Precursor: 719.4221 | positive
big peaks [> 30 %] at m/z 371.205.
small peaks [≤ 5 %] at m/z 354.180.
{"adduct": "[2M+Na]+", "formula": "C18H28N4O3", "fragments": "371.205 C18H28N4NaO3+", "instrument": "Bruker timsTOF Pro 2", "collision_energy": "stepped 20/40/60 eV", "ccs": "259.9"}
